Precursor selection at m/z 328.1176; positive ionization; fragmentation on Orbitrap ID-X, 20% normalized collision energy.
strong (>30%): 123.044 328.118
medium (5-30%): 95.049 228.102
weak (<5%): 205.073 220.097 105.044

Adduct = [M+H]+
Neutral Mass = 327.1107
Precursor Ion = C18H18NO5+
Fragments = 228.102 C14H14NO2+; 123.044 C7H7O2+; 95.049 C6H7O+
Formula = C18H17NO5
Rdbe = 11
Class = Diphenylethers
Groups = carboxylic acid; lactam; methoxy; benzene ring
Smiles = COc1ccccc1Oc1ccc(N2CC(C(=O)O)CC2=O)cc1
Name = 1-[4-(2-methoxyphenoxy)phenyl]-5-oxopyrrolidine-3-carboxylic acid
